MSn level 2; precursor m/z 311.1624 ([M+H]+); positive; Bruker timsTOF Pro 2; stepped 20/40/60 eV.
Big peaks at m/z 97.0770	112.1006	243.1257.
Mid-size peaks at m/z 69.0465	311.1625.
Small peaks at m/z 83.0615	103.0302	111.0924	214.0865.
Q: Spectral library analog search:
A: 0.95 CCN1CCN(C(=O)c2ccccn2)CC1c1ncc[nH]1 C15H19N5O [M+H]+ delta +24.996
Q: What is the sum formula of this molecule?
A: C16H18N6O
Q: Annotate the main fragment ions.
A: 243.1257 C13H15N4O+; 112.1006 C6H12N2+; 97.0770 C5H9N2+; 83.0615 C4H7N2+; 69.0465 C3H5N2+
Q: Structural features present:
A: amide; tertiary amine; nitrile; pyridine; piperazine; imidazole
Q: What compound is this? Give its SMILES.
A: CCN1CCN(C(=O)c2ccc(C#N)cn2)CC1c1ncc[nH]1
